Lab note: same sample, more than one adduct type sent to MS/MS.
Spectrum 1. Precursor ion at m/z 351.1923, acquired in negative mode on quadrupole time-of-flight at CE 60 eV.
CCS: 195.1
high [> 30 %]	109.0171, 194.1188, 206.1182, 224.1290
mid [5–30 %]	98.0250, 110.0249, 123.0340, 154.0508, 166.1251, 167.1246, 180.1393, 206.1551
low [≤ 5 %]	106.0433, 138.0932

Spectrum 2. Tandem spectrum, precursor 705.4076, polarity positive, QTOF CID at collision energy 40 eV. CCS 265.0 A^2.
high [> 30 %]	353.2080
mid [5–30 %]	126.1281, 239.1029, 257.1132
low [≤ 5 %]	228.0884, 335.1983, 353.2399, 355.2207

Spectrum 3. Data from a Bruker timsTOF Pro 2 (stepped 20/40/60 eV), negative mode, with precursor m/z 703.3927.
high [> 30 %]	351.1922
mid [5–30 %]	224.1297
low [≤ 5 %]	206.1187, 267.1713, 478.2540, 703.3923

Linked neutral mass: 352.1996 from 351.1923 as [M-H]-; 352.2002 from 705.4076 as [2M+H]+; 352.2000 from 703.3927 as [2M-H]-
Formula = C18H28N2O5
Fragments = from the [2M+H]+ precursor, 353.2080 C18H29N2O5+, 257.1132 C11H17N2O5+, 239.1029 C11H15N2O4+, 228.0884 C10H14NO5+, 126.1281 C8H16N+
Smiles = O=C(O)CC1CN(C(=O)C2CC(=O)N(C3CCCCCC3)C2)CCO1
